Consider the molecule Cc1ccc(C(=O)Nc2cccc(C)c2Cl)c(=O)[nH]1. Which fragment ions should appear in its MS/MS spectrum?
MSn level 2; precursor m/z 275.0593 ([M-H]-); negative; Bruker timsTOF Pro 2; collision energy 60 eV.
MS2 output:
strong (>30%): 104.051 [C7H6N-]
medium (5-30%): 140.027 [C7H7ClN-] 103.042 [C7H5N-] 133.039 [C7H5N2O-]
weak (<5%): 108.046 [C6H6NO-] 90.036 [C6H4N-] 132.045 [C8H6NO-] 133.042
CCS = 161.6
